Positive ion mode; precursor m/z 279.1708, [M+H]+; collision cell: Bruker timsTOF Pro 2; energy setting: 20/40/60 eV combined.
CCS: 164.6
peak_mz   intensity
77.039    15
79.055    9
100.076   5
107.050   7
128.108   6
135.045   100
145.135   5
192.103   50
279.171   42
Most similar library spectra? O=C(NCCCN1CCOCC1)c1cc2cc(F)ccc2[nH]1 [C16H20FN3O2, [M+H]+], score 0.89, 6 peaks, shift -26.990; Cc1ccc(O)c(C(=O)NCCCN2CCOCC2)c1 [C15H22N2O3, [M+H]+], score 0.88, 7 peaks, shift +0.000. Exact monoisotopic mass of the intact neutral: 278.1630. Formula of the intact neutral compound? C15H22N2O3. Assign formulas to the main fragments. 192.103 C11H14NO2+; 145.135 C7H17N2O+; 135.045 C8H7O2+; 128.108 C7H14NO+; 107.050 C7H7O+; 100.076 C5H10NO+; 79.055 C6H7+; 77.039 C6H5+. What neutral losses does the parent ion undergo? C4H9NO (morpholine) to 192.103. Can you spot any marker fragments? 100.076 = methylene-morpholinium, 77.039 = phenyl. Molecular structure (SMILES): Cc1cccc(C(=O)NCCCN2CCOCC2)c1O.
